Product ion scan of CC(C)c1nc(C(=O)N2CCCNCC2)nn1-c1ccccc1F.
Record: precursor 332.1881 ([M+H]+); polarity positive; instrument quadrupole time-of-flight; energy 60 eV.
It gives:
high	83.030 135.036 232.090 [C12H11FN3O+]
mid	95.030 [C6H4F+] 107.030 123.036 163.031 231.105 [C12H12FN4+]
low	75.023 [C6H3+] 108.025 109.045 [C7H6F+] 110.040 122.041 162.047 [C8H5FN3+] 189.058 [C9H6FN4+]
